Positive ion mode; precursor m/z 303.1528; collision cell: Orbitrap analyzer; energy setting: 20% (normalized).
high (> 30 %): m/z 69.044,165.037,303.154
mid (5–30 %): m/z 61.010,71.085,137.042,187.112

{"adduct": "[M+H]+", "formula": "C17H22N2OS", "class": "Benzenoids > Phenol ethers", "smiles": "CCCCCOc1ccccc1C(=CSC)n1ccnc1", "name": "Neticonazole"}
